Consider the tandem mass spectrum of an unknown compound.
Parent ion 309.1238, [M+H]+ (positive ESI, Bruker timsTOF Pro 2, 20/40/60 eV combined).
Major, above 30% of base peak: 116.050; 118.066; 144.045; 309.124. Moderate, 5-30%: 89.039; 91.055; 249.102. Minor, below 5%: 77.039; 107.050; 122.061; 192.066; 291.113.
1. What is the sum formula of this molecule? C18H16N2O3
2. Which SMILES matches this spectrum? O=C(O)CCc1ccc(NC(=O)c2ccc3cc[nH]c3c2)cc1
